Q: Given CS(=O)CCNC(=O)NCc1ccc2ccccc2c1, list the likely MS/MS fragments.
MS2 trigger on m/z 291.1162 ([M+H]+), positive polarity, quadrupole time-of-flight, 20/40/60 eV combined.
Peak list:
peaks:
  - [108.048, 294, "C3H10NOS+"]
  - [115.054, 247]
  - [134.027, 23, "C4H8NO2S+"]
  - [141.070, 999, "C11H9+"]
  - [227.118, 93, "C14H15N2O+"]
CCS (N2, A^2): 165.7
